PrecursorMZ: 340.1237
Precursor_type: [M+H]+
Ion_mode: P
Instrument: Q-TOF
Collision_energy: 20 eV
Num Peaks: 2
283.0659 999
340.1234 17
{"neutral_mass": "339.1154", "formula": "C17H17N5OS", "fragments": "283.0659 C14H11N4OS+", "smiles": "c1(-c2n[nH]c(CNc3ccc(C(=O)NC4CC4)cc3)n2)cccs1"}
